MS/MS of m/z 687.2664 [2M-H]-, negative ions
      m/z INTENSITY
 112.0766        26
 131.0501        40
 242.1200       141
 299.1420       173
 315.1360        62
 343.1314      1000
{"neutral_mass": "344.1372", "formula": "C18H20N2O5", "rdbe": "10", "smiles": "C(=O)(O)C1CCC(C(=O)NC)CN1C(=O)c1coc2c(C)cccc12", "instrument": "Bruker timsTOF Pro 2", "collision_energy": "stepped 20/40/60 eV", "ccs": "264.6"}
